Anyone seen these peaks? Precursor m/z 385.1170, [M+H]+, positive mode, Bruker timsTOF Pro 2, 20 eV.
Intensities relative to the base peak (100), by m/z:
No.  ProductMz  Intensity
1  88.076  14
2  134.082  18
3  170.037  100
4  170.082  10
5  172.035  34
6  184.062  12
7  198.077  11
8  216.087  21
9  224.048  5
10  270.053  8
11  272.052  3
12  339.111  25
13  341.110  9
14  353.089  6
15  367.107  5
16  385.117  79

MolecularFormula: C17H21ClN2O6. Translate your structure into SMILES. COCC(C)(NC(=O)C1CC(=O)N(c2cc(Cl)ccc2OC)C1)C(=O)O. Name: 2-{[1-(5-chloro-2-methoxyphenyl)-5-oxopyrrolidin-3-yl]formamido}-3-methoxy-2-methylpropanoic acid.
